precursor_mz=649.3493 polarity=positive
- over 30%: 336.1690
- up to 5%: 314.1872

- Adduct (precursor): [2M+Na]+
- Which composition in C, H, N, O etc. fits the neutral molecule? C18H23N3O2
- For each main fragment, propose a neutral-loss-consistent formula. 336.1690 C18H23N3NaO2+
- Instrument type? Bruker timsTOF Pro 2
- Collision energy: stepped 20/40/60 eV
- Collision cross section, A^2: 253.6
